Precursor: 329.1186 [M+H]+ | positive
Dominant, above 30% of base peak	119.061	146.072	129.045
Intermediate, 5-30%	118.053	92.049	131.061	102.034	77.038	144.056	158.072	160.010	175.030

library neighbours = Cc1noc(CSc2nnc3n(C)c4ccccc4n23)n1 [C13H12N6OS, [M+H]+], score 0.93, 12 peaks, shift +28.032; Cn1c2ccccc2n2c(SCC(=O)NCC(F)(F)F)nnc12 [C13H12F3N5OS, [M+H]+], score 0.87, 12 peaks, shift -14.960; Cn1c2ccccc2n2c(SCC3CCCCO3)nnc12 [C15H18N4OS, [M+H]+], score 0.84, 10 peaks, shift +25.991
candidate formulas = C15H22ClN2O2P (+1.8 ppm), C15H16N6OS (+2.1 ppm), C17H25ClS2 (+8.2 ppm), C19H18ClFN2 (-8.9 ppm), C13H26Cl2N2OS (-9.0 ppm); 66 CHNOPSFCl formulas within 10 ppm
formula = C15H16N6OS
groups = thioether; benzene ring; imidazole
smiles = c12nnc(SC(C)c3nc(CC)no3)n1c1ccccc1n2C
instrument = Bruker timsTOF Pro 2
collision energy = 60 eV
ccs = 174.0
